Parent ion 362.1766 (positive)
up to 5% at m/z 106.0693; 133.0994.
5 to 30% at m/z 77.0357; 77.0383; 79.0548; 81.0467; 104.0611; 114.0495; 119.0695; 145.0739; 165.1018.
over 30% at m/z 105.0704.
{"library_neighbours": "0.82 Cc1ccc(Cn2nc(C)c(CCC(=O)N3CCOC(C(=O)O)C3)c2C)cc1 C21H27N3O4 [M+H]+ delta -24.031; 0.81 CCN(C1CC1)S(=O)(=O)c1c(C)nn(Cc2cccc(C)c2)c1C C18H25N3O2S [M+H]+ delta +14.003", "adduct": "[M+Na]+", "candidate_formulas": "C18H29NO3S (+1.7 ppm), C14H29NO8 (-5.7 ppm), C16H28F3NOS (+8.9 ppm); 28 CHNOPSFCl formulas within 10 ppm", "formula": "C18H29NO3S", "diagnostic_ions": "77.0383 = phenyl", "smiles": "C(C)(C)CC(NS(=O)(=O)CC1CCOCC1)c1ccccc1C", "instrument": "Bruker timsTOF Pro 2", "collision_energy": "60 eV", "ccs": "189.0"}
